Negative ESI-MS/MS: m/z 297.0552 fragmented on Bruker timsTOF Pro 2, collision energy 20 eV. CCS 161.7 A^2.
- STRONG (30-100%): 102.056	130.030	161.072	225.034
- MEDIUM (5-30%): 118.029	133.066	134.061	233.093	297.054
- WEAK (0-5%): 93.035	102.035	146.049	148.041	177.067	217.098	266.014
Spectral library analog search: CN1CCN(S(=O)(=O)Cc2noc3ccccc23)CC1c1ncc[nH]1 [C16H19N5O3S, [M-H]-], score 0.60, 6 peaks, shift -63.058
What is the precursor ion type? [M-H]-
exact_mass_neutral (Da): 298.0623
Formula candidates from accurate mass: C12H14N2O5S (+0.4 ppm), C12H20ClFOS2 (-1.1 ppm), C11H19ClO5S (-5.7 ppm), C11H17F2O3PS (+6.9 ppm); 61 CHNOPSFCl formulas within 10 ppm
Formula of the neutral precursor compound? C12H14N2O5S
Fragment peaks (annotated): 225.034 C9H9N2O3S-, 130.030 C8H4NO-, 102.056 C4H8NO2-
Functional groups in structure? carboxylic acid, sulfonamide, benzene ring
Assigned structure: CN(CCC(=O)O)S(=O)(=O)Cc1noc2ccccc12
